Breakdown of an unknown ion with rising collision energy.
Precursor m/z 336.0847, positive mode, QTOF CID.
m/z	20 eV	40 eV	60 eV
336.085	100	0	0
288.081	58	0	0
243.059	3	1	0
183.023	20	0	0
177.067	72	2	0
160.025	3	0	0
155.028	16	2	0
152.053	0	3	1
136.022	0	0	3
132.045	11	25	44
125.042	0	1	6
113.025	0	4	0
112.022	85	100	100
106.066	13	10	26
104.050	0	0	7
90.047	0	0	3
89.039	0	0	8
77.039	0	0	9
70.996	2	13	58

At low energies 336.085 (C15H18N3O2S2+) dominates the spectrum; 112.022 (C5H6NS+) does so at high energies.
Adduct	[M+H]+
Fragments	288.081 C14H14N3O2S+; 177.067 C9H9N2O2+; 155.028 C6H7N2OS+; 132.045 C8H6NO+; 112.022 C5H6NS+; 106.066 C7H8N+
Formula	C15H17N3O2S2
Smiles	N(C(=O)C(=O)NCc1csc(C)n1)c1ccc(CSC)cc1
